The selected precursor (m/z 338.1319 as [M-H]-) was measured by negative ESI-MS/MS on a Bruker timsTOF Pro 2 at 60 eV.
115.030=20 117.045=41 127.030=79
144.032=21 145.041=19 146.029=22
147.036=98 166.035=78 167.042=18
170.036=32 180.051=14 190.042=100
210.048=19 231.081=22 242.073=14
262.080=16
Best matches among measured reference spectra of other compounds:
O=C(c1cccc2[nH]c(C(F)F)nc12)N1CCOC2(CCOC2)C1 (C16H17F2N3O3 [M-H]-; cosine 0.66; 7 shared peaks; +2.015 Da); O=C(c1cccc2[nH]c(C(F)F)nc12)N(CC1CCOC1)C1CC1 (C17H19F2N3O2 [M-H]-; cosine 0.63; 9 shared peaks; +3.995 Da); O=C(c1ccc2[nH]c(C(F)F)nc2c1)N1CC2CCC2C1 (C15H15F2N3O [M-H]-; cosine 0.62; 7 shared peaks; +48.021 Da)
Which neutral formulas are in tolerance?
C16H19F2N3O3 (-0.8 ppm), C20H22NO2P (+1.1 ppm), C14H16F3N7 (-8.1 ppm), C16H19F6N (-8.8 ppm); 51 CHNOPSFCl formulas within 10 ppm
Formula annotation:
C16H19F2N3O3
Fragment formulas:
190.042 C9H5FN3O-, 170.036 C9H4N3O-, 166.035 C8H4F2N2-, 147.036 C8H4FN2-, 146.029 C8H3FN2-, 144.032 C8H4N2O-, 127.030 C8H3N2-, 117.045 C7H5N2-
Rings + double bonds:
8
Which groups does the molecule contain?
amide; alcohol; benzene ring; imidazole
What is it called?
2-(difluoromethyl)-N-[4-(2-hydroxyethyl)oxan-4-yl]-1H-1,3-benzodiazole-4-carboxamide
Top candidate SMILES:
C1CC(CCO)(NC(=O)c2cccc3[nH]c(C(F)F)nc23)CCO1
